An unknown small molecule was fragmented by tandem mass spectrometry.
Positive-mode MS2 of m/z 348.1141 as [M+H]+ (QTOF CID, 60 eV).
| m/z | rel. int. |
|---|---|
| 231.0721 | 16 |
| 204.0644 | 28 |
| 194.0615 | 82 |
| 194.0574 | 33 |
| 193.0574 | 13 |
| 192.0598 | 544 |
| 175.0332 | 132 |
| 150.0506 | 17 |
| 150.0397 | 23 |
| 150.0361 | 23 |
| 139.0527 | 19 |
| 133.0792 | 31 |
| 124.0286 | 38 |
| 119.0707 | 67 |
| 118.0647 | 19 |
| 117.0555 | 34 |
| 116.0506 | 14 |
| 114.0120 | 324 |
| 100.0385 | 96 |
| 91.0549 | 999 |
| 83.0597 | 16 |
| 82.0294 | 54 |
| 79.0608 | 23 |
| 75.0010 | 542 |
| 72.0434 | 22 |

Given [M+H]+, one obtains M = 348.1141 - 1.0073 = 347.1068 Da.
Within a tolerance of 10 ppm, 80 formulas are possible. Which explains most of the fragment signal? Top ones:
C11H16F2N7O2P -0.8 ppm, 100%
C12H18FN5O4S +1.4 ppm, 100%
C9H19F2N5O5S -1.9 ppm, 99%
C15H17N5O3S +4.6 ppm, 100%
Tie-break: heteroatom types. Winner C15H17N5O3S (+4.6 ppm, RDBE 10); runner-up C11H16F2N7O2P needs more element kinds.
Consistent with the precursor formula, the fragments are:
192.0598 C9H10N3S+, loss of C6H8N2O3
175.0332 C9H7N2S+, loss of C6H11N3O3
114.0120 C3H4N3S+, loss of C12H14N2O3
100.0385 C4H6NO2+, loss of C11H12N4OS
91.0549 C7H7+, loss of C8H11N5O3S; benzyl/tropylium
Explained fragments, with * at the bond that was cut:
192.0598 *Nc1nnc(Cc2ccccc2)s1
175.0332 *c1nnc(Cc2ccccc2)s1
114.0120 *Cc1nnc(N*)s1
100.0385 *C(=O)CNC(C)=O
Note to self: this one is s1c(Cc2ccccc2)nnc1NC(=O)CNC(=O)CNC(C)=O, C15H17N5O3S.
